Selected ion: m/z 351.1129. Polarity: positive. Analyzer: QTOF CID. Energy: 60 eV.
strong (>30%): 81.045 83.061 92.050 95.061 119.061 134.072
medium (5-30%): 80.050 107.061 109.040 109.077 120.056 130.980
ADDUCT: [M+H]+
NEUTRAL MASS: 350.1049
FORMULA: C15H18N4O4S
GROUPS: lactam, sulfonamide, furan, pyrazole
SMILES: c1coc(S(=O)(=O)NC2CC(=O)N(C3CC3)C2c2ccnn2C)c1
